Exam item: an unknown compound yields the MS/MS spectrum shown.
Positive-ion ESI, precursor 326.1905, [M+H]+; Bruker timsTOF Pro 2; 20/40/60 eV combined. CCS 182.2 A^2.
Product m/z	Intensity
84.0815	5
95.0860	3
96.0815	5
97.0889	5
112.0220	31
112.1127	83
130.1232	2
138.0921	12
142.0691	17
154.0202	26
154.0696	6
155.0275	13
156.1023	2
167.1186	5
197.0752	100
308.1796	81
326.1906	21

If [M+H]+ is correct, the neutral compound is 326.1905 - 1.0073 = 325.1832 Da.
26 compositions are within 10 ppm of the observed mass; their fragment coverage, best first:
C16H27N3O2S +2.5 ppm, 100%
C15H29ClFNO3 +3.8 ppm, 80%
C14H29FNO4P +4.3 ppm, 76%
C9H24FN9OS +7.3 ppm, 71%
m/z 112.0220: C5H6NS+ (C16H27N3O2S); unassigned (C15H29ClFNO3).
The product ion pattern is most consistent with C16H27N3O2S (mass error +2.5 ppm, RDBE 5).
Proposed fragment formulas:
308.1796 C16H26N3OS+, loss of water (H2O)
197.0752 C9H13N2OS+, loss of C7H15NO
155.0275 C6H7N2OS+, loss of C10H21NO
154.0202 C6H6N2OS+, loss of C10H22NO
142.0691 C7H12NS+, loss of C9H16N2O2
112.1127 C7H14N+, loss of C9H14N2O2S
112.0220 C5H6NS+, loss of C11H22N2O2
Which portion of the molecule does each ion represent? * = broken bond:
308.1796 *C(C)(C)C1CCCN1C(=O)NCc1cnc(CC(C)C)s1
197.0752 *C(=O)NCc1cnc(CC(C)C)s1
155.0275 *Cc1ncc(CNC(*)=O)s1
154.0202 *Cc1ncc(CNC(*)=O)s1
The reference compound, CC(C)Cc1ncc(CNC(=O)N2CCCC2C(C)(C)O)s1, has the formula C16H27N3O2S.
